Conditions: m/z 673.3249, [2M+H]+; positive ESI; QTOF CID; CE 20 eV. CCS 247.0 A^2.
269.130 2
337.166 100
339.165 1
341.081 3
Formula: C19H20N4O2
Rdbe: 12
Smiles: Cc1cccc(-c2ccc(C(=O)NC(C)Cn3ccnc3)c(=O)[nH]2)c1
